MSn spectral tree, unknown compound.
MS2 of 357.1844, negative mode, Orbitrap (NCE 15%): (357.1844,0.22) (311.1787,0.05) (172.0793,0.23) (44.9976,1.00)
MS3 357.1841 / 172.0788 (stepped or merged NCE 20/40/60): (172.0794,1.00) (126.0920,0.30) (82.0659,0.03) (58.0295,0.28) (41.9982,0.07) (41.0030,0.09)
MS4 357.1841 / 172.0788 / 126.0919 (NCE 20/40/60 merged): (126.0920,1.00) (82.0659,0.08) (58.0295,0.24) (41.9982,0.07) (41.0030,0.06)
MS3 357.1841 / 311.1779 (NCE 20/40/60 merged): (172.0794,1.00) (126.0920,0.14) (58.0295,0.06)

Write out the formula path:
C17H29N2O4S-, minus C9H15NO3 gives C8H14NOS-, minus CH2S gives C7H12NO-
C17H29N2O4S-, minus CH2O2 gives C16H27N2O2S-
{"adduct": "[M+HCOO]-", "formula": "C16H28N2O2S", "smiles": "C1CCCC1NC(=O)CCSCCC(=O)NC1CCCC1"}
